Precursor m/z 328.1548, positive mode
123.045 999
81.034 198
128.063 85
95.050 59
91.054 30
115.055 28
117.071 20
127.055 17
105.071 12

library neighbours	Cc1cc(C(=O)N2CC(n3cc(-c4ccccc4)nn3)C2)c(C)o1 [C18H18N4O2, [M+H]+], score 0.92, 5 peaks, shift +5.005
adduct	[M+H]+
candidate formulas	C19H21NO4 (+1.4 ppm), C9H19F2N7O4 (+2.6 ppm), C13H30NO2PS2 (+6.0 ppm); 39 CHNOPSFCl formulas within 10 ppm
formula	C19H21NO4
groups	carboxylic acid, amide, benzene ring, piperidine, furan
smiles	Cc1cc(C(=O)N2CCC(C(=O)O)(c3ccccc3)CC2)c(C)o1
instrument	Bruker timsTOF Pro 2
collision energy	60 eV
ccs	180.6
